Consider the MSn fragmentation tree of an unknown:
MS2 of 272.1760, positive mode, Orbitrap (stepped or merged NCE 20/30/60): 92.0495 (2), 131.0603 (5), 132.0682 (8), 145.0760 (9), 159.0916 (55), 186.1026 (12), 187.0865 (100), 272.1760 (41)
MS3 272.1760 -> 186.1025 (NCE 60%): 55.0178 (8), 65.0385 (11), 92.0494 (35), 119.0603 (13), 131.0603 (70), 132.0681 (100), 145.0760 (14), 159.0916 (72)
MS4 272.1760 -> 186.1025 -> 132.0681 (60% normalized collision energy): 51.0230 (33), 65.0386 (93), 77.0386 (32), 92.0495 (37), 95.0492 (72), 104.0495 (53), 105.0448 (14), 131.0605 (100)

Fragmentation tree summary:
C16H22N3O+ -(C5H10O)-> C11H12N3+ -(C3H4N)-> C8H8N2+
1. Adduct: [M+H]+
2. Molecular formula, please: C16H21N3O
3. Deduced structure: O=C(CCCc1nc2ccccc2[nH]1)NC1CCCC1
